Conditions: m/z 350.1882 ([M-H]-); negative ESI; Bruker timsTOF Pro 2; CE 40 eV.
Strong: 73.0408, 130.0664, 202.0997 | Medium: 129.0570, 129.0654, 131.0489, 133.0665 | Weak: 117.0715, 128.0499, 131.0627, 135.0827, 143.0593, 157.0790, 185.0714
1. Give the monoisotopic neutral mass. 351.1947
2. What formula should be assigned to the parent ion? C21H24N3O2-
3. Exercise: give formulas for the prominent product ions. 202.0997 C11H12N3O-, 130.0664 C9H8N-, 73.0408 C2H5N2O-
4. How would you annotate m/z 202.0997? C11H12N3O-
5. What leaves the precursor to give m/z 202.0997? C10H12O
6. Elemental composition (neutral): C21H25N3O2
7. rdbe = 11
8. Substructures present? amide; alcohol; primary amine; benzene ring; indole
9. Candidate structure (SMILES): NC(Cc1c[nH]c2ccccc12)C(=O)NCC(CCO)c1ccccc1
